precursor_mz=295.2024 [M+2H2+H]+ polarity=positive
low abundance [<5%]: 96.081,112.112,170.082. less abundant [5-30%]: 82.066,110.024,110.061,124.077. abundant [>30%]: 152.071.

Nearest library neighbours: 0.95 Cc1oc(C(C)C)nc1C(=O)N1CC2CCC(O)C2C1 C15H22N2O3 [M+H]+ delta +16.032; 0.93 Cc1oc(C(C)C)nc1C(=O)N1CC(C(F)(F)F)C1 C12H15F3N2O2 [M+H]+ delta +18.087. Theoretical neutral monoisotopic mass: 290.1630. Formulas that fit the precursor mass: C13H23FN2O4 (-1.2 ppm), C16H22N2O3 (+2.7 ppm), C14H24F2N2S (+3.4 ppm); 15 CHNOPSFCl formulas within 10 ppm. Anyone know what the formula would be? C16H22N2O3. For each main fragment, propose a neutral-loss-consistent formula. 152.071 C8H10NO2+, 124.077 C7H10NO+, 110.061 C6H8NO+, 110.024 C5H4NO2+, 96.081 C6H10N+, 82.066 C5H8N+. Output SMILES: COCc1cccc(CC(=O)N2CC(C)C(C(N)=O)C2)c1. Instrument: Bruker timsTOF Pro 2. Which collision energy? 40 eV. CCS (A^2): 172.4.
